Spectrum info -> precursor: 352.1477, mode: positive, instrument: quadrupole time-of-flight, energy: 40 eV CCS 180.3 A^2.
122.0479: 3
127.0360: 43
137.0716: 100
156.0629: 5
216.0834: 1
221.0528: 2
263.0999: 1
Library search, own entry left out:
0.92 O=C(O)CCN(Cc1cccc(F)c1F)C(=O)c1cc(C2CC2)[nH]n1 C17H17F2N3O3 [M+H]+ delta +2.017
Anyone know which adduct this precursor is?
[M+H]+
What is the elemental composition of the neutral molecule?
C17H19F2N3O3
What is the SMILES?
CC(C)c1cc(C(=O)N(CCC(=O)O)Cc2cccc(F)c2F)n[nH]1
Common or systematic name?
3-{N-[(2,3-difluorophenyl)methyl]-1-[5-(propan-2-yl)-1H-pyrazol-3-yl]formamido}propanoic acid
